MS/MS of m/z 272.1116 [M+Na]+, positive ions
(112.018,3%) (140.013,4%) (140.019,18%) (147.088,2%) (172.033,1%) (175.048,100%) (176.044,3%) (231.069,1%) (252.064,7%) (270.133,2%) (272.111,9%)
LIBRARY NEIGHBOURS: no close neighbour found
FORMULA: C11H15N5O2
FRAGMENTS: 175.048 C7H8N2NaO2+
SMILES: Cc1nc(C)n(CCC(=O)Nc2cc(C)on2)n1
INSTRUMENT: Bruker timsTOF Pro 2
COLLISION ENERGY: 20 eV
CCS: 161.8
